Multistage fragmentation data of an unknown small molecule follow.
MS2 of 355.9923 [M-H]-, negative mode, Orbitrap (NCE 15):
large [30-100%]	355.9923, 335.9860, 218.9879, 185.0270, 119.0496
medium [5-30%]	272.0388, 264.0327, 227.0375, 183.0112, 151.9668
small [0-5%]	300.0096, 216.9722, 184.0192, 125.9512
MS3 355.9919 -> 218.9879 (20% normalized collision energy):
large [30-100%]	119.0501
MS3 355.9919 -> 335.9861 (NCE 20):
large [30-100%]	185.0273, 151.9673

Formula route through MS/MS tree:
C12H13Cl2FNO4S- -(FH)-> C12H12Cl2NO4S-
Formula: C12H14Cl2FNO4S
Smiles: CS(=O)(=O)c1ccc(C(O)C(CF)NC(=O)C(Cl)Cl)cc1
Name: Florfenicol
